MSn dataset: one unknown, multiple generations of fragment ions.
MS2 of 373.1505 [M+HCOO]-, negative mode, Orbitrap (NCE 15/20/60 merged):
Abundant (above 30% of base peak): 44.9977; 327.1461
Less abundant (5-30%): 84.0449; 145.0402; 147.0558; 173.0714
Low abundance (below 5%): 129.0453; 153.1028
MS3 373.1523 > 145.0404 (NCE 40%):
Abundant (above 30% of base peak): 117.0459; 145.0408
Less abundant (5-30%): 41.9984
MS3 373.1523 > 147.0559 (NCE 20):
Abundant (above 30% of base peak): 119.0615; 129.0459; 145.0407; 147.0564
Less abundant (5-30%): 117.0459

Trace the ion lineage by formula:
C18H21N4O5- -(C10H16N2O4)-> C8H5N2O-
C18H21N4O5- -(C10H14N2O4)-> C8H7N2O-
So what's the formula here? C17H20N4O3. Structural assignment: C1(C(=O)N2CCN(C(=O)C3CC3)CC2)CC(=O)Nc2ncccc21.
